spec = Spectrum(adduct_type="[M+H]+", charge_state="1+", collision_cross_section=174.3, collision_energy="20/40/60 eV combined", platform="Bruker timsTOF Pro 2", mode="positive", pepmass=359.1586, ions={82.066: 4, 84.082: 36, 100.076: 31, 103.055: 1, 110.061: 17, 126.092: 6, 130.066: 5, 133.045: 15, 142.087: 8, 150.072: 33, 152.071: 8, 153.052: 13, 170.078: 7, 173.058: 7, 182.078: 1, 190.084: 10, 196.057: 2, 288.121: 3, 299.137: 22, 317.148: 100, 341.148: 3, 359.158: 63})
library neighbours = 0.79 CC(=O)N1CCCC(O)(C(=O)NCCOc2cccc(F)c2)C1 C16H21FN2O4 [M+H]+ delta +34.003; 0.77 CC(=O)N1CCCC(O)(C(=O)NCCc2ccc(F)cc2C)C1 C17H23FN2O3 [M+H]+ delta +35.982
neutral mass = 358.1504
formula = C17H21F3N2O3
precursor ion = C17H22F3N2O3+
fragments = 317.148 C15H20F3N2O2+, 299.137 C15H18F3N2O+, 150.072 C9H9FN+, 100.076 C5H10NO+, 84.082 C5H10N+
neutral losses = C2H2O (ketene) to 317.148
diagnostic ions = 84.082 = tetrahydropyridinium (piperidine type)
smiles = CC(=O)N1CCCC(O)(C(=O)NCCc2ccccc2C(F)(F)F)C1
